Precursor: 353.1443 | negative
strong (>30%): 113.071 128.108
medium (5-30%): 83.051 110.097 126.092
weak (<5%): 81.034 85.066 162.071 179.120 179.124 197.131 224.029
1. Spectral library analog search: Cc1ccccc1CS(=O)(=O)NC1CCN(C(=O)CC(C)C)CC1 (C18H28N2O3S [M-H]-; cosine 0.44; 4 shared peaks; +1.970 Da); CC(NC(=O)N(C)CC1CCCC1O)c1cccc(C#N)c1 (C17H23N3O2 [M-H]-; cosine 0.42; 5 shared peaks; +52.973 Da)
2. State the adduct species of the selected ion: [M-H]-
3. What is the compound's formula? C18H24ClFN2O2
4. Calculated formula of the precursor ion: C18H23ClFN2O2-
5. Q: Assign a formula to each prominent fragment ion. 128.108 C7H14NO-, 126.092 C7H12NO-, 113.071 C5H9N2O-, 110.097 C7H12N-, 83.051 C5H7O-
6. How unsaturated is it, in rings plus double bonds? 7
7. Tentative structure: C1(O)(CN(C)C(=O)NC2CC(c3ccc(F)c(Cl)c3)C2)CCCC1
8. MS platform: Bruker timsTOF Pro 2
9. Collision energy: 40 eV
10. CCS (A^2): 191.5
